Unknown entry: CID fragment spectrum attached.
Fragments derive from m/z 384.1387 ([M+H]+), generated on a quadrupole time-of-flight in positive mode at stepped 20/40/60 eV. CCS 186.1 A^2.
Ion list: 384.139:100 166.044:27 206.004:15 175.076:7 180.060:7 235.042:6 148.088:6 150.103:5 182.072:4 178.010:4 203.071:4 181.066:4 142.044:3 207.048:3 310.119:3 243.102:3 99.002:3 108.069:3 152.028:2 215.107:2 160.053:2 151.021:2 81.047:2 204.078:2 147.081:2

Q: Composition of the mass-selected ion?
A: C20H22N3O3S+
Q: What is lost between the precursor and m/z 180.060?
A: C12H12O3
Q: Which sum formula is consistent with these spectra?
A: C20H21N3O3S
Q: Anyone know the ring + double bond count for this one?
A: 12
Q: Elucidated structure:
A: C1CC1n1c(SCc2cc(=O)oc3cc(O)c(CC)cc23)nnc1C1CC1
Q: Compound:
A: 4-{[(4,5-dicyclopropyl-4H-1,2,4-triazol-3-yl)sulfanyl]methyl}-6-ethyl-7-hydroxy-2H-chromen-2-one
